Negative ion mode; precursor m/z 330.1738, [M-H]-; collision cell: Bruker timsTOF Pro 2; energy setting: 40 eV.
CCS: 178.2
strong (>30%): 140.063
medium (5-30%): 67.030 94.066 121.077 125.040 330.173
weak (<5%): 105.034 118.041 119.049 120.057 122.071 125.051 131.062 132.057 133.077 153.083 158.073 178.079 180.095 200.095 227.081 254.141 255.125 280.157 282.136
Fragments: 227.081 C11H9N5O-, 158.073 C9H8N3-, 140.063 C6H7FN3-, 133.077 C8H9N2-, 125.051 C6H6FN2-, 121.077 C7H9N2-, 67.030 C3H3N2-
Formula: C17H22FN5O
Rdbe: 9
Groups: aniline nitrogen; pyrazole; pyrimidine; aryl fluoride
Smiles: CCc1ncnc(NC2CCOC2c2ccnn2CC2CC2)c1F
